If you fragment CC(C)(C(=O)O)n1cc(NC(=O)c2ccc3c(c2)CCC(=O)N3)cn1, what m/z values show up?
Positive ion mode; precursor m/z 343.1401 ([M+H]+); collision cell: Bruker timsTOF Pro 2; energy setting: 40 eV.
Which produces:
- mz:146.061; I:3; annotation:C9H8NO+
- mz:174.056; I:100; annotation:C10H8NO2+
- mz:257.104; I:8; annotation:C13H13N4O2+
- mz:297.136; I:7; annotation:C16H17N4O2+
Collision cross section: 192.8
